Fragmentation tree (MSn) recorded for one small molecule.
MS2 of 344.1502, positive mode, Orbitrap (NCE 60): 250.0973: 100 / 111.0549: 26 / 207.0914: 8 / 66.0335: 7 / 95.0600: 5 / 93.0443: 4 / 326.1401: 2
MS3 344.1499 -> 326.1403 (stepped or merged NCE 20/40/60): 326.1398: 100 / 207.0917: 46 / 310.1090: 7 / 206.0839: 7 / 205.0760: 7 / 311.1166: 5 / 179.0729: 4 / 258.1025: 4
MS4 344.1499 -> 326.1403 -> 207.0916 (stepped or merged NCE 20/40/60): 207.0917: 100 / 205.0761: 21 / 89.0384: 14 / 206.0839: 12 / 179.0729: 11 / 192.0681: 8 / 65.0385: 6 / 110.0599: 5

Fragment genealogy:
C20H18N5O+ -(H2O)-> C20H16N5+ -(C6H5N3)-> C14H11N2+
{"adduct": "[M+H]+", "formula": "C20H17N5O", "smiles": "Cc1cncc(C(=O)Nc2cccc(-c3cn4cccc(C)c4n3)c2)n1"}
